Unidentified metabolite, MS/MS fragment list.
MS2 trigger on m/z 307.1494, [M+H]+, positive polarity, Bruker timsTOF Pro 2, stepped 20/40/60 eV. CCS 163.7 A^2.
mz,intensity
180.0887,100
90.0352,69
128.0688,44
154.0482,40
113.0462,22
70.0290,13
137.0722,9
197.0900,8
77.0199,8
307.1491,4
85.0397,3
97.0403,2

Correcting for [M+H]+, the parent compound comes out at 307.1494 - 1.0073 = 306.1421 Da.
Candidates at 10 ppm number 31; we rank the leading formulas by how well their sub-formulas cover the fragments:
C11H17F3N6O +1.7 ppm, 100%
C13H18N6O3 -6.3 ppm, 98%
C13H20F2N2O4 +9.8 ppm, 98%
C10H19FN6O4 -10.0 ppm, 98%
The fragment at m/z 77.0199 argues against C13H18N6O3, since only C11H17F3N6O gives a fit, namely C3H3F2+.
Formula C11H17F3N6O matches the most product ion signal (+1.7 ppm, 5 rings plus double bonds).
Can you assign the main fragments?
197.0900 C7H12F3N2O+, loss of C4H6N4
180.0887 C7H10N5O+, loss of C4H8F3N
154.0482 C5H7F3NO+, loss of C6H11N5
128.0688 C4H9F3N+, loss of C7H9N5O
85.0397 C3H5N2O+, loss of C8H13F3N4
77.0199 C3H3F2+, loss of C8H15FN6O
70.0290 C3H4NO+, loss of C8H14F3N5
For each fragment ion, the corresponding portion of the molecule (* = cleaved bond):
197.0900 *C(C)NC(=O)N(C)CCC(F)(F)F
180.0887 *C(=O)NC(C)c1nnnn1C1CC1
154.0482 *C(=O)N(C)CCC(F)(F)F
128.0688 *N(C)CCC(F)(F)F
Confirmed: CC(NC(=O)N(C)CCC(F)(F)F)c1nnnn1C1CC1 (C11H17F3N6O).
